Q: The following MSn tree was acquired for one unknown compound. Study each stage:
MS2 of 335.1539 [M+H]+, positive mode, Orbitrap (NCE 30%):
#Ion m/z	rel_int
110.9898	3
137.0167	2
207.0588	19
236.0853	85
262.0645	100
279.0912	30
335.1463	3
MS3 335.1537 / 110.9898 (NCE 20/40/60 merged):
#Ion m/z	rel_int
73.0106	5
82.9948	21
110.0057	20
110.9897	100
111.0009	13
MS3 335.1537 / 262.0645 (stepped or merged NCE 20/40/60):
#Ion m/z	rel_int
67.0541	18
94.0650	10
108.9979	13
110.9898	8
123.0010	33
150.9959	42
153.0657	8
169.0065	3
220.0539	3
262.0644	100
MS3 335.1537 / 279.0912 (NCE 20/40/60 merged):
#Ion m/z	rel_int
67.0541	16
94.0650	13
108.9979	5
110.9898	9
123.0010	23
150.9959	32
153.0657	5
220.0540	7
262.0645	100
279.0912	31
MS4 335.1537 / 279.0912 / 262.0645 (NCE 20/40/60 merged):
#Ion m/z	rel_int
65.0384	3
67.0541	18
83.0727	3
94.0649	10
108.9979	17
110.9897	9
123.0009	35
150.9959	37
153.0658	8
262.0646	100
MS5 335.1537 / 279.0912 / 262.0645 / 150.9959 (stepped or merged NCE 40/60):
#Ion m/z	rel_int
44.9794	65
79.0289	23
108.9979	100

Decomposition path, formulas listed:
C16H23N4O2S+, minus C4H11N gives C12H12N3O2S+
C16H23N4O2S+, minus C4H8 gives C12H15N4O2S+, minus H3N gives C12H12N3O2S+, minus C6H9NO gives C6H3N2OS+
FORMULA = C16H22N4O2S
SMILES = n1nc(-c2ccsc2)oc1C1CCCN(C(=O)NC(C)(C)C)C1
